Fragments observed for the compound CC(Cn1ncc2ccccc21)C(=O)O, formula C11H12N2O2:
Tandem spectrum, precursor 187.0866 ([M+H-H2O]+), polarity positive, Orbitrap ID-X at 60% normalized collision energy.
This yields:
strong (>30%): 41.0384 [C3H5+] 95.0488 131.0600 [C8H7N2+] 103.0538 104.0490
medium (5-30%): 69.0330 [C4H5O+]
